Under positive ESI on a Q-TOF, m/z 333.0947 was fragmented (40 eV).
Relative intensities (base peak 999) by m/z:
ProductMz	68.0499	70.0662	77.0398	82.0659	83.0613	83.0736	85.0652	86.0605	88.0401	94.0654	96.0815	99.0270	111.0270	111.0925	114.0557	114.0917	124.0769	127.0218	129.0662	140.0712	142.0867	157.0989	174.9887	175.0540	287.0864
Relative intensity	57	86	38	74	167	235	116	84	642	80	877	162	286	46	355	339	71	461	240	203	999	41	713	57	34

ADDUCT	[M+H]+
FORMULA	C13H20N2O4S2
SMILES	Cc1cc(C)c(S(=O)(=O)NC2CCN(CC(=O)O)CC2)s1
NAME	2-[4-(3,5-dimethylthiophene-2-sulfonamido)piperidin-1-yl]acetic acid
